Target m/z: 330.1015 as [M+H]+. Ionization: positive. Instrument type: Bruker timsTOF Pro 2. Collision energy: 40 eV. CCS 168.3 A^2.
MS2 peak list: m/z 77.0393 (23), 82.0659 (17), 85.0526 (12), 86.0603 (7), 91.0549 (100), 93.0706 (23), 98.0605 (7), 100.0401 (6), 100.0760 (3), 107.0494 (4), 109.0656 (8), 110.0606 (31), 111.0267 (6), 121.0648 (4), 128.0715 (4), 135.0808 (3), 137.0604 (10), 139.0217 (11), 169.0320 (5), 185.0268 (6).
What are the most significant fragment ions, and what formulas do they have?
110.0606 C6H8NO+, 93.0706 C7H9+, 91.0549 C7H7+, 82.0659 C5H8N+, 77.0393 C6H5+
Elemental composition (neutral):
C14H19NO6S
Proposed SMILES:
COc1ccc(C)cc1S(=O)(=O)N1CCOC(CC(=O)O)C1
